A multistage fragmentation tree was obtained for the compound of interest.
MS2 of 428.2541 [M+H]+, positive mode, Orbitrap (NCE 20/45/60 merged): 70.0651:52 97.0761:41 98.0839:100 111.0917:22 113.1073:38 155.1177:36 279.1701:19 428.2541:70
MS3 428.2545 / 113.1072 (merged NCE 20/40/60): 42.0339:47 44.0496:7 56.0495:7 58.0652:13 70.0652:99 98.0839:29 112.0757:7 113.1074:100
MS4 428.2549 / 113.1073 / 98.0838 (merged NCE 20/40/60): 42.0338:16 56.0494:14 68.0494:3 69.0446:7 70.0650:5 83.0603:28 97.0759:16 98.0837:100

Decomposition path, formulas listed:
C24H34N3O4+, minus C18H21NO4 gives C6H13N2+, minus CH3 gives C5H10N2+
- Molecular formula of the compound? C24H33N3O4
- What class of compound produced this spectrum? Benzenoids > Phenol ethers > Anisoles
- Structure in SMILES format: c1cc(C)c(NC(=O)CN2CCN(CC(O)COc3ccccc3OC)CC2)c(C)c1
- Compound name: ranolazine
